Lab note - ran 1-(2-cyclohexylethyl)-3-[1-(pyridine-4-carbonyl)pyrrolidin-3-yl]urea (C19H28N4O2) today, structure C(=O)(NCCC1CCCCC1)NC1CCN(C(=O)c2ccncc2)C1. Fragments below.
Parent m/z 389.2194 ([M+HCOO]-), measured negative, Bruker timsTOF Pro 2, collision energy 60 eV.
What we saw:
173.071 11 C10H9N2O-
147.054 13
143.061 14 C9H7N2-
121.041 33 C6H5N2O-
92.050 12 C6H6N-
78.035 100 C5H4N-
